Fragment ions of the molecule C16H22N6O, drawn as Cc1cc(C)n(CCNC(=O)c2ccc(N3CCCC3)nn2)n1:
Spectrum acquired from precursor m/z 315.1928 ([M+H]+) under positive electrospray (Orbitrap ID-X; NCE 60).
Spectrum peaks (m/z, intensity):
mz | Abund
70.0650 | 0.16
120.0806 | 0.48
147.0916 | 0.39
148.0756 | 0.54
175.0980 | 0.75
176.0820 | 0.25
194.0925 | 0.97
219.1243 | 1.00
